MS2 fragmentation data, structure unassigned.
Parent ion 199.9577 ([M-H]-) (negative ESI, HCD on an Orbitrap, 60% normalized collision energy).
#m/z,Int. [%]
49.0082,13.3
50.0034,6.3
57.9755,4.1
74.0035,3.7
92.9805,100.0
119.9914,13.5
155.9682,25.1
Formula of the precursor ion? C7H3ClNO2S-
Annotated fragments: 155.9682 C6H3ClNS-, 119.9914 C6H2NS-
Looking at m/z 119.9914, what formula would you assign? C6H2NS-
Assigned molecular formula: C7H4ClNO2S
Total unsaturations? 6
Structure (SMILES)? c12cc(C(=O)O)[nH]c1sc(Cl)c2
